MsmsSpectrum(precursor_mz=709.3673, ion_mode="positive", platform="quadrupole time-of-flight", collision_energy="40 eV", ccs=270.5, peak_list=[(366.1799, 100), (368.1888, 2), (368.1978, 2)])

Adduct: [2M+Na]+
Formula: C19H25N3O3
Fragments: 366.1799 C19H25N3NaO3+
